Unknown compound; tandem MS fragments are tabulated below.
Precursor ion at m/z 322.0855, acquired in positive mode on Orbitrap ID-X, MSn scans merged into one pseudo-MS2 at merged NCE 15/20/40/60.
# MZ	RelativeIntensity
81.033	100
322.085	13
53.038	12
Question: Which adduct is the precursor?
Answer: [M+H]+
Question: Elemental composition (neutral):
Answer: C14H15N3O4S
Question: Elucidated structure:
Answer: O=C(c1cnccn1)N1CCC(S(=O)(=O)Cc2ccco2)C1
